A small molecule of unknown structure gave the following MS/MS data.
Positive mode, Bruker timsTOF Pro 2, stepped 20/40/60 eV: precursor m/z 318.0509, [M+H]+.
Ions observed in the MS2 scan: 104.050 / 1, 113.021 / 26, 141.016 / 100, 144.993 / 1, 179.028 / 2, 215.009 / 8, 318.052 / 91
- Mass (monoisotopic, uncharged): 317.0434
- What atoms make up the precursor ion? C15H10F2N3OS+
- Product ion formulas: 113.021 C6H3F2+
- Give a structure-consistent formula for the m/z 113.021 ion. C6H3F2+
- Which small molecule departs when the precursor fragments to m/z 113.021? C9H7N3OS
- Which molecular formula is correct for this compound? C15H9F2N3OS
- Sum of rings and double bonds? 12
- Anyone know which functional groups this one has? amide; benzene ring; aryl fluoride
- Suggested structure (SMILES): O=C(Nc1nc(-c2ccccc2)ns1)c1ccc(F)cc1F
